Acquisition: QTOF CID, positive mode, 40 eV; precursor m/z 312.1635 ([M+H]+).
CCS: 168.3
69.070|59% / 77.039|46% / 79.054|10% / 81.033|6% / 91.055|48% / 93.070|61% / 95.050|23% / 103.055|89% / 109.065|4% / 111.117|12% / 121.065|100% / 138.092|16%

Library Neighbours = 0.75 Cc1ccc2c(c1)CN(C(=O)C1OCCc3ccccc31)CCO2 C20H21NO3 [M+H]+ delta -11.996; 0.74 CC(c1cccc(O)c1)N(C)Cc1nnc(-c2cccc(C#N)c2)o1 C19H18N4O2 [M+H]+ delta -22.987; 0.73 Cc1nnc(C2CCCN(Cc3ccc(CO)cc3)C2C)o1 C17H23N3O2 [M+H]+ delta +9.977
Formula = C16H25NO3S
Fragments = 121.065 C8H9O+, 103.055 C8H7+, 93.070 C7H9+
Smiles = S(=O)(=O)(CC1(C)CCCCC1)N1CCCC1c1ccco1
